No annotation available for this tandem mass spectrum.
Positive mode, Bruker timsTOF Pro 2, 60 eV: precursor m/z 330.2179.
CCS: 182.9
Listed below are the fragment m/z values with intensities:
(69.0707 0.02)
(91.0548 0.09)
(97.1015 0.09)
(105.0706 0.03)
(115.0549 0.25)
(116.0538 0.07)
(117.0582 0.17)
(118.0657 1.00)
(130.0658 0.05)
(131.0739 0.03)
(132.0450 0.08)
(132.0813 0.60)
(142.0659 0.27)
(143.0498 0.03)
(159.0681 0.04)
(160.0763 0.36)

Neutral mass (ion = [M+H]+): 330.2179 - 1.0073 = 329.2106 Da.
19 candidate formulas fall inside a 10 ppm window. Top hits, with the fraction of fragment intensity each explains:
C19H27N3O2 +0.9 ppm, 98%
C12H27N9S -1.2 ppm, 66%
C15H23N9 +9.1 ppm, 83%
Formula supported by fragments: C19H27N3O2, +0.9 ppm, RDBE 8.
Diagnostic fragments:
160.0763 C10H10NO+, loss of C9H18N2O
142.0659 C10H8N+, loss of C9H20N2O2
132.0813 C9H10N+, loss of C10H18N2O2
118.0657 C8H8N+, loss of C11H20N2O2
115.0549 C9H7+, loss of C10H21N3O2
Annotation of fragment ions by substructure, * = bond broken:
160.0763 *CC1CC(=O)Nc2ccccc21
All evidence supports C19H27N3O2 with the connectivity CN(C(=O)NCC1CC(=O)Nc2ccccc21)C1CCCCCC1.
